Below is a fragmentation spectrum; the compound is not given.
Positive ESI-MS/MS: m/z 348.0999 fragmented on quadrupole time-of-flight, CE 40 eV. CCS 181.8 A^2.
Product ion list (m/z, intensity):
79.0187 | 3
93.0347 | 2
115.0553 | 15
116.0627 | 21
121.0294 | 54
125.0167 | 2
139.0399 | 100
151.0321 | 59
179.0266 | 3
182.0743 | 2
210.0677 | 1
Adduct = [M+H]+
Formula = C18H18ClNO4
Smiles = OC(=O)c1cc(CN(C)C(=O)C2(c3cccc(Cl)c3)CC2)oc1C
